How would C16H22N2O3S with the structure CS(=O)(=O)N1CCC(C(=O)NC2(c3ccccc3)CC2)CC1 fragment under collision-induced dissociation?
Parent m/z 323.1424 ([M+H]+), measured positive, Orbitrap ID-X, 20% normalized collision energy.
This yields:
134.0965	100	C9H12N+
162.0585	30	C6H12NO2S+
190.0535	5	C7H12NO3S+
